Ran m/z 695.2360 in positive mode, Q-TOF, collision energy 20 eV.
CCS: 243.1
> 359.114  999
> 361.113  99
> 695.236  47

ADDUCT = [2M+Na]+
NEUTRAL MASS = 336.1241
FORMULA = C17H21ClN2O3
